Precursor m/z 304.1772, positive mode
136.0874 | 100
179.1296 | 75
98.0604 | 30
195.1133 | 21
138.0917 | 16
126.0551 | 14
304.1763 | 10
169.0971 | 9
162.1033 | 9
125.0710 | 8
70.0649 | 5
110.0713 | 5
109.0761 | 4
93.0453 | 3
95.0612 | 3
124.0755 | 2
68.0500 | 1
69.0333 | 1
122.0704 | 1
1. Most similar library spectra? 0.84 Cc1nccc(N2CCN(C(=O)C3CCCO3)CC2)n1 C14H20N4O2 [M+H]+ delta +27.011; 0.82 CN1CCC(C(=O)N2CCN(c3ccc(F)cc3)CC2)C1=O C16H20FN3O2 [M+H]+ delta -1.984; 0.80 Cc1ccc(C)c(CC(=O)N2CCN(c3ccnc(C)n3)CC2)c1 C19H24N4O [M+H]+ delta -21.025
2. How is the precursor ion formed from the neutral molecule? [M+H]+
3. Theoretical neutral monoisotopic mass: 303.1695
4. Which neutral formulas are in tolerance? C15H21N5O2 (+1.3 ppm), C10H21F4N5O (+5.6 ppm), C12H25N5O2S (-9.8 ppm); 14 CHNOPSFCl formulas within 10 ppm
5. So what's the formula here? C15H21N5O2
6. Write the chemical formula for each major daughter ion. 195.1133 C10H15N2O2+, 179.1296 C9H15N4+, 138.0917 C8H12NO+, 136.0874 C7H10N3+, 98.0604 C5H8NO+
7. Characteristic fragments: 70.0649 = pyrrolinium (proline/pyrrolidine immonium)
8. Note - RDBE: 8
9. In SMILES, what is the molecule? c1(N2CCN(C(=O)C3CCN(C)C3=O)CC2)ccnc(C)n1
10. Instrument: Bruker timsTOF Pro 2
11. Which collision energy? 40 eV
12. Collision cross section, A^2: 169.8
